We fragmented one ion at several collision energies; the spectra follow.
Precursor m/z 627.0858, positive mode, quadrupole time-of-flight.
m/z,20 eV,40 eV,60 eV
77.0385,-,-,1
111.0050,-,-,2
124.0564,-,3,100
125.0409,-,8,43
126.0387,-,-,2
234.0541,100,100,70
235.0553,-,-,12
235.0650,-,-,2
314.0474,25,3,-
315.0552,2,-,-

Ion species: [2M+H]+
Anyone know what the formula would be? C11H11F4NO3S
Give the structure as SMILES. CS(=O)(=O)Cc1ccc(NC(=O)CC(F)(F)F)cc1F
